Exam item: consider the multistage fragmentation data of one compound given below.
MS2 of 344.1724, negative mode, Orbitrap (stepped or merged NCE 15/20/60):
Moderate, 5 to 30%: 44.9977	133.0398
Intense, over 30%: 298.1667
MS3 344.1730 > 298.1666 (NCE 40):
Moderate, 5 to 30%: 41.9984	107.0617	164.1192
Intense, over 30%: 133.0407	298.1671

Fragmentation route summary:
C17H22N5O3- -(CH2O2)-> C16H20N5O-
- Give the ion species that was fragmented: [M+HCOO]-
- Best-fit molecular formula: C16H21N5O
- Annotated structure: Cc1cc(NC(=O)N2CCC(Cc3cnn(C)c3)C2)ccn1
